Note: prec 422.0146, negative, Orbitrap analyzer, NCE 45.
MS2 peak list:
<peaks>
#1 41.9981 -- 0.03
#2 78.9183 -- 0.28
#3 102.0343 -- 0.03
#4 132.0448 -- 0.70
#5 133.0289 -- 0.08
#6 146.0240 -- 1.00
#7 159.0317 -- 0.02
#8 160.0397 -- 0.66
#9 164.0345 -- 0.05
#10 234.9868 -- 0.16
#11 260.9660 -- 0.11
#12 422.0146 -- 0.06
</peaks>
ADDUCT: [M-H]-
FORMULA: C20H14BrN3O3
SMILES: Cc1cc(NC(=O)CN2C(=O)c3ccccc3C2=O)c2cc(Br)ccc2n1
